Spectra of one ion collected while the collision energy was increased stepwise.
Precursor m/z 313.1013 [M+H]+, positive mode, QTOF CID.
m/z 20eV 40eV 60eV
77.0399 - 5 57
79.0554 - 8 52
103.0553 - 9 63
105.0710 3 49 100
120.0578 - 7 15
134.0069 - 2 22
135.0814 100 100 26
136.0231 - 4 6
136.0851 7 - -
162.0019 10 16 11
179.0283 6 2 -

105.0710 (C8H9+) becomes the base peak at high energy, while 135.0814 (C9H11O+) holds that role at low energy.
Which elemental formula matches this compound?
C17H16N2O2S
Tentative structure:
c1cc2ncsc2cc1C(=O)NC(C)c1ccccc1OC
